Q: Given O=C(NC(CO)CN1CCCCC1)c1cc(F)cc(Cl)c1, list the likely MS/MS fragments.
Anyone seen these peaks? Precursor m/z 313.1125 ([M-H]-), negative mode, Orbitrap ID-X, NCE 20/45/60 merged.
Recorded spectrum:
m/z & relative abundance & Annotation \\
41.9981 & 139 & CNO- \\
70.0293 & 46 & C3H4NO- \\
98.0242 & 89 & C4H4NO2- \\
128.9907 & 102 & C6H3ClF- \\
183.1133 & 50 & C9H15N2O2- \\
198.0121 & 58 &  \\
226.0072 & 22 & C10H6ClFNO2- \\
313.1124 & 1000 & C15H19ClFN2O2- \\
